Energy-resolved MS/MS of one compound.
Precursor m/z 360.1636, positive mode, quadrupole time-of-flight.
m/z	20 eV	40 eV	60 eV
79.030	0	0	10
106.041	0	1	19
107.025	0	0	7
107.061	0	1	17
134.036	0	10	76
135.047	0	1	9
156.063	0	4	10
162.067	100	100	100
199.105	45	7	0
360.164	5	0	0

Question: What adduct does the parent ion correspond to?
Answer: [M+H]+
Question: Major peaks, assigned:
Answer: 199.105 C10H13F2N2+, 162.067 C8H8N3O+, 156.063 C8H8F2N+, 134.036 C6H4N3O+
Question: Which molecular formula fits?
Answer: C18H19F2N5O
Question: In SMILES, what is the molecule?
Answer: O=C(Nc1cnc(C2CC2)nc1)N1CCN(c2cc(F)ccc2F)CC1
